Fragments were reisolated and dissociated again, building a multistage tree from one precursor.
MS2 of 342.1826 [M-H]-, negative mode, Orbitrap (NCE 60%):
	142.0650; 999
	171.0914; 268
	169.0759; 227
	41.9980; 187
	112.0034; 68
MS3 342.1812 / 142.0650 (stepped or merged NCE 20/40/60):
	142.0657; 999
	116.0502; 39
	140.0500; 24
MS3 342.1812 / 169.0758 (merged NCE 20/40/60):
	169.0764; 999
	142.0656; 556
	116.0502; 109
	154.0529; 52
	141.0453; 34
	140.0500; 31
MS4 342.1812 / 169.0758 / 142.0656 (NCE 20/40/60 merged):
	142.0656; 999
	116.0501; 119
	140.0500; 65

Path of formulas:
C19H24N3O3-, minus C8H15NO3 gives C11H9N2-, minus CHN gives C10H8N-
formula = C19H25N3O3
class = Organic acids and derivatives > Carboxylic acids and derivatives
smiles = COC(=O)C(CC(C)C)NC(=O)N1CCc2c([nH]c3ccccc23)C1
